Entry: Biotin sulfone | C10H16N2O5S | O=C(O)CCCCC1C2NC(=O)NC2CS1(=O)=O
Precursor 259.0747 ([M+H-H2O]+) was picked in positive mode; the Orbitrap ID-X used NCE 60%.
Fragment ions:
abundant [over 30%]: 165.1017, 122.0962, 111.0547, 97.0393, 79.0207, 61.0104, 44.0493
